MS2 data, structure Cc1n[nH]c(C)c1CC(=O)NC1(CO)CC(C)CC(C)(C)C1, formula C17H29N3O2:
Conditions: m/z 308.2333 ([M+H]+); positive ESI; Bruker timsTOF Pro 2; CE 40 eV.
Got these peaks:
81.071/25; 95.086/62; 109.077/1000; 137.072/148; 137.133/28; 154.098/236; 155.095/22
